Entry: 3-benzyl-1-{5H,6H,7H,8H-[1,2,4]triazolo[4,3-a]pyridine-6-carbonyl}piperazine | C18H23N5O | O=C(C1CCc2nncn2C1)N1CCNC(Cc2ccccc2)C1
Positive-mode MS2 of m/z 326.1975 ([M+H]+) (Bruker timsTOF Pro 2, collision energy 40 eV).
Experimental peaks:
91.0548, 78 / 98.0605, 73 / 98.0844, 100 / 117.0706, 87 / 120.0452, 39 / 122.0718, 67 / 134.0975, 34 / 150.0664, 34 / 177.1396, 56 / 189.1390, 66 / 193.1083, 36 / 326.1978, 98
Ion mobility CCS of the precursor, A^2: 180.9
